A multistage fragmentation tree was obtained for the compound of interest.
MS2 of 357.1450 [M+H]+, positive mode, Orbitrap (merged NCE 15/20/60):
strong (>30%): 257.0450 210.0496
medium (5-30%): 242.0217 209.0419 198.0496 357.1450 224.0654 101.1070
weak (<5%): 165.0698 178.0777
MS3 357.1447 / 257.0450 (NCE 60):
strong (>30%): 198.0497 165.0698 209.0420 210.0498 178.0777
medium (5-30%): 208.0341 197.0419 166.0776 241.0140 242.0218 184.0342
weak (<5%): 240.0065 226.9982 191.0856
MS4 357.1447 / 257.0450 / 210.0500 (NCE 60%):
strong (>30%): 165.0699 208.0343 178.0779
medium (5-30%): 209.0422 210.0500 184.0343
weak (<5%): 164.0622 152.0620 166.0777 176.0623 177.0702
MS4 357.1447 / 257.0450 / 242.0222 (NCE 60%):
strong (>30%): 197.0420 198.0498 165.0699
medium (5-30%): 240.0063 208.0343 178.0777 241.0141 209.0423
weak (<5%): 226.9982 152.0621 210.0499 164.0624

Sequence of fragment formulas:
C20H25N2S2+, minus C5H12N2 gives C15H13S2+, minus CH3S gives C14H10S+
C20H25N2S2+, minus C5H12N2 gives C15H13S2+, minus CH3 gives C14H10S2+
- Formula: C20H24N2S2
- Structural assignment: CSc1ccc2c(c1)C(N1CCN(C)CC1)Cc1ccccc1S2
